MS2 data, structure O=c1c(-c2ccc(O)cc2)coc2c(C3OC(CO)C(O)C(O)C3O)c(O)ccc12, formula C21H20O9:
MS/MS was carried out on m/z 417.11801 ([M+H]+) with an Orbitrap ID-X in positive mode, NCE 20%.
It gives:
strong (>30%): 297.07596 399.10811 417.11819
medium (5-30%): 267.06525 321.07584 351.08633 363.08600 381.09705
weak (<5%): 327.08637 335.09140
